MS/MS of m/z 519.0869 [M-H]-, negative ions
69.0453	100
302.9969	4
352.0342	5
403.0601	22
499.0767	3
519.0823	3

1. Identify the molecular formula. C21H18ClF5N4O4
2. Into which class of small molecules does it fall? Benzene and substituted derivatives / Anilides
3. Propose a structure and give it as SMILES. CCn1c(CO)nn(-c2cc(OC(C)C(F)(F)F)c(C(=O)Nc3c(F)cccc3Cl)cc2F)c1=O
4. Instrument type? Orbitrap ID-X
5. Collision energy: NCE 30
